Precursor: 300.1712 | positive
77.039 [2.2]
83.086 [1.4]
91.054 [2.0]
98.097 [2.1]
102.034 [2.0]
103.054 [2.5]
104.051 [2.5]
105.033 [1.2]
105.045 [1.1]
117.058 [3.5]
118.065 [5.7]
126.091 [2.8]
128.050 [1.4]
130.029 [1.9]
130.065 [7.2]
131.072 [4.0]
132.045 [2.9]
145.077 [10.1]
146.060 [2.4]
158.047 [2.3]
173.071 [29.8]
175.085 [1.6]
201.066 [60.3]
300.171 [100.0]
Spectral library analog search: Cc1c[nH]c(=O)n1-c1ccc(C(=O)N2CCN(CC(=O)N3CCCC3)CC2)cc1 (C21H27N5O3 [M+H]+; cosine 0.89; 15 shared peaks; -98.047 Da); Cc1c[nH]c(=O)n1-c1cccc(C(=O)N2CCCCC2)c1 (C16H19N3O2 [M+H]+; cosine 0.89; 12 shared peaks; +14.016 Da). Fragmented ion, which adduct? [M+H]+. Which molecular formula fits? C17H21N3O2. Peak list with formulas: 201.066 C11H9N2O2+; 173.071 C10H9N2O+; 145.077 C9H9N2+. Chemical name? 1-[4-(azepane-1-carbonyl)phenyl]-5-methyl-2,3-dihydro-1H-imidazol-2-one. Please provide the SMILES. Cc1c[nH]c(=O)n1-c1ccc(C(=O)N2CCCCCC2)cc1. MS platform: Bruker timsTOF Pro 2. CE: 20/40/60 eV combined. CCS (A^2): 177.0.
